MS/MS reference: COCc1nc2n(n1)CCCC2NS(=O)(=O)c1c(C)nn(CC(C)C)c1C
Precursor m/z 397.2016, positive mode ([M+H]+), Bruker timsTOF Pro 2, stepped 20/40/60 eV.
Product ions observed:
strong (>30%): 215.085 397.203 [C17H29N6O3S+]
medium (5-30%): 134.072 [C7H8N3+] 136.088 [C7H10N3+] 151.098 [C7H11N4+] 159.023 166.098 [C8H12N3O+] 213.054 365.176 [C16H25N6O2S+]
weak (<5%): 68.050 [C4H6N+] 95.061 [C5H7N2+] 149.108 [C9H13N2+] 150.090 151.123 [C9H15N2+] 153.139 [C9H17N2+] 301.214
Ion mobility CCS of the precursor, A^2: 197.4
